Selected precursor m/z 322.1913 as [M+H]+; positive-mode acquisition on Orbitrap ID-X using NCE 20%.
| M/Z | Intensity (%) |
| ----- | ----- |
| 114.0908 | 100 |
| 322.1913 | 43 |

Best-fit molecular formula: C20H23N3O
Formula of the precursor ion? C20H24N3O+
Fragment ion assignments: 114.0908 C6H12NO+
Identify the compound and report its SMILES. C1CN(CCn2c(Cc3ccccc3)nc3ccccc32)CCO1
